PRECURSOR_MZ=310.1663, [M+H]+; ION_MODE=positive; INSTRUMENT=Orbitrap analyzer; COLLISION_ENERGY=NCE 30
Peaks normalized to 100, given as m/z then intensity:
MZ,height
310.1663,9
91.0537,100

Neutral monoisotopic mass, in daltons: 309.1590
Formula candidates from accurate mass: C17H19N5O (+0.2 ppm), C14H28FNOS2 (-2.0 ppm), C12H19F4N5 (+4.4 ppm); 10 CHNOPSFCl formulas within 5 ppm
From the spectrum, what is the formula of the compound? C17H19N5O
What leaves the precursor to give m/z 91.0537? C10H13N5O
Can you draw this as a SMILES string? Cc1nn(Cc2ccccc2)c(C)c1NC(=O)c1ccnn1C
